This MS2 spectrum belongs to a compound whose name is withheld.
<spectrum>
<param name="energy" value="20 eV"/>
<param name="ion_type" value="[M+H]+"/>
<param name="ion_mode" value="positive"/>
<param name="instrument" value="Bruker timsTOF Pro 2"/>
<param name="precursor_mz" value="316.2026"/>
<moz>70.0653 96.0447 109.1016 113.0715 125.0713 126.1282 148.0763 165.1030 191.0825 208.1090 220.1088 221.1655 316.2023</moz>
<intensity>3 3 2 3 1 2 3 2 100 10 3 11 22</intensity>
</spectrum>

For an [M+H]+ ion, the uncharged species has mass 316.2026 - 1.0073 = 315.1953 Da.
10 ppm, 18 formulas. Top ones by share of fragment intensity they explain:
C9H27FN7O2P +1.7 ppm, 90%
C18H25N3O2 +2.1 ppm, 100%
C8H23F2N9O2 +3.3 ppm, 24%
C11H22FN9O +6.9 ppm, 22%
We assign C18H25N3O2, which fits the MS/MS peaks best (+2.1 ppm; RDBE = 8).
Going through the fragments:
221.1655 C13H21N2O+, loss of C5H5NO
208.1090 C10H14N3O2+, loss of C8H12
191.0825 C10H11N2O2+, loss of C8H15N
148.0763 C9H10NO+, loss of C9H16N2O
113.0715 C5H9N2O+, loss of C13H17NO
Substructure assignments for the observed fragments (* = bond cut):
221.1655 *C1CCN(C(=O)NC2CC23CCCCC3)C1
208.1090 *NC(=O)N1CCC(Oc2ccccn2)C1
191.0825 *C(=O)N1CCC(Oc2ccccn2)C1
148.0763 *CCC(C*)Oc1ccccn1
Note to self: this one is O=C(NC1CC12CCCCC2)N1CCC(Oc2ccccn2)C1, C18H25N3O2.
